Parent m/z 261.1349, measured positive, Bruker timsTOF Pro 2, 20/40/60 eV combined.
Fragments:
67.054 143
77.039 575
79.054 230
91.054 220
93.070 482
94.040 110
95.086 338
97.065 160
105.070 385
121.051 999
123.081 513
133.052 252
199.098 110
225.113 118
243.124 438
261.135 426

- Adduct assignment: [M+H]+
- Which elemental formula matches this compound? C13H16N4O2
- Enter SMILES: N#Cc1cnc(NC2CC(O)C23CCOCC3)cn1
- What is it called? 5-{[(1R,3R)-3-hydroxy-7-oxaspiro[3.5]nonan-1-yl]amino}pyrazine-2-carbonitrile
